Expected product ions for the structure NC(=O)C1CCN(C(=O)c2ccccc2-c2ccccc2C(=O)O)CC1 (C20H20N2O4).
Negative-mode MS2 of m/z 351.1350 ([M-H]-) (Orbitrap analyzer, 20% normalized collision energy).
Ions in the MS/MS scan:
[41.9981 0.12 (CNO-), 127.0872 0.58 (C6H11N2O-), 196.0762 0.04 (C13H10NO-), 307.1448 0.38 (C19H19N2O2-), 351.1345 1.00 (C20H19N2O4-)]
